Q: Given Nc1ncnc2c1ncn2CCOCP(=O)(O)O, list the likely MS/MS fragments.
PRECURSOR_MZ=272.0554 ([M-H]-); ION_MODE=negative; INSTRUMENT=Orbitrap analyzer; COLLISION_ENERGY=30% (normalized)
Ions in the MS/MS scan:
62.9637[5]
80.9741[6]
110.9848[9]
134.0465[100]
137.0001[37]
272.0540[11]
